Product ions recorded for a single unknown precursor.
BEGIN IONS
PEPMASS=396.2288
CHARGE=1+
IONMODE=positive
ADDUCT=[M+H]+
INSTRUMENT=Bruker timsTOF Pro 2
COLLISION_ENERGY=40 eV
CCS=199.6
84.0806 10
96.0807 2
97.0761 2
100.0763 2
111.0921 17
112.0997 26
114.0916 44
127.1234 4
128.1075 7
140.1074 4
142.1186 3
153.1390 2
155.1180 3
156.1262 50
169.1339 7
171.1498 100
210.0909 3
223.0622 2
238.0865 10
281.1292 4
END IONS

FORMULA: C23H29N3O3
SMILES: COc1ccc2ccccc2c1-c1cc(CN2CCN(CC(C)O)CC2C)on1
